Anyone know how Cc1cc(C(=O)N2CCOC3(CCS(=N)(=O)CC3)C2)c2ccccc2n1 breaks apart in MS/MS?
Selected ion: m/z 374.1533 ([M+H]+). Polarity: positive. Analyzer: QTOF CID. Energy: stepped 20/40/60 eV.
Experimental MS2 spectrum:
LARGE, >30% at m/z 142.0656 [C10H8N+]; 170.0605 [C11H8NO+]; 374.1537 [C19H24N3O3S+].
MEDIUM, 5-30% at m/z 115.0546; 143.0731 [C10H9N+]; 144.0803 [C10H10N+]; 309.1610 [C19H21N2O2+].
SMALL, <5% at m/z 213.1034 [C13H13N2O+].
CCS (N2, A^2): 194.6
